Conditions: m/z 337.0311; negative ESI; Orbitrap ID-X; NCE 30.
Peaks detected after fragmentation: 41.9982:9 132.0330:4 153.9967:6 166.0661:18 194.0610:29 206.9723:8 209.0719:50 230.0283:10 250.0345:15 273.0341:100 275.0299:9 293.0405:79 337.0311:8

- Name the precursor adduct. [M-H]-
- Proposed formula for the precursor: C14H10FN2O5S-
- What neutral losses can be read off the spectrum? CO2 (carbon dioxide) to 293.0405
- Diagnostic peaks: 41.9982 = cyanate
- Provide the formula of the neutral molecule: C14H11FN2O5S
- DBE: 10
- What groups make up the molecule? carboxylic acid, amide, aniline nitrogen, sulfonamide, benzene ring, aryl fluoride
- Identify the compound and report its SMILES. NC(=O)c1ccccc1NS(=O)(=O)c1ccc(C(=O)O)cc1F
